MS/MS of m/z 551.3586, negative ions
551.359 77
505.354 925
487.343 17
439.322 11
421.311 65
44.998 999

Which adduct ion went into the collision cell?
[M+HCOO]-
Q: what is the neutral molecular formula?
C30H50O6
How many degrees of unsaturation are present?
6
Identify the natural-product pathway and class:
Terpenoids; Triterpenoids
Structure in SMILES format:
CC1(C)CC2C3=CCC4C5(C)CCC(O)C(C)(CO)C5CCC4(C)C3(C)CC(O)C2(CO)C(O)C1O
Has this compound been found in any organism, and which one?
Gymnema sylvestre, Camellia sasanqua, Camellia oleifera and 3 more
Instrument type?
Orbitrap ID-X
CE:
NCE 30%
